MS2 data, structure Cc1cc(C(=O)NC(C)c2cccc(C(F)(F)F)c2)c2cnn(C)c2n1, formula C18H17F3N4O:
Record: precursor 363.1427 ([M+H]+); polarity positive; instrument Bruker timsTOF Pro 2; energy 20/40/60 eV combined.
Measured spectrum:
92.050 ... 23, 105.046 ... 337, 119.062 ... 58, 121.077 ... 22, 133.046 ... 62, 133.064 ... 27 [C9H9O+], 146.072 ... 101, 147.056 ... 20, 147.079 ... 59, 148.087 ... 127 [C8H10N3+], 153.052 ... 38, 163.099 ... 26, 173.058 ... 33 [C9H8F3+], 174.067 ... 144 [C9H8N3O+], 191.093 ... 441 [C9H11N4O+], 363.143 ... 1000 [C18H18F3N4O+]
CCS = 187.7
